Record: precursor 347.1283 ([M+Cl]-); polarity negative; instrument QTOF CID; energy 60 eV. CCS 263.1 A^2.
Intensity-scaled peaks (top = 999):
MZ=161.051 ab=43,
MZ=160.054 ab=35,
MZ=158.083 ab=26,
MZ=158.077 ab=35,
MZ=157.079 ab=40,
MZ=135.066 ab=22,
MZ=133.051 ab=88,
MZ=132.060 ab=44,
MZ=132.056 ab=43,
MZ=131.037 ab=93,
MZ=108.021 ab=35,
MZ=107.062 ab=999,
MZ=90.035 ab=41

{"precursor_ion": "C17H20ClN4O2-", "formula": "C17H20N4O2", "rdbe": "10", "smiles": "O1CCCC(NC(=O)Nc2ccc(C)nc2)C1c1ccncc1"}
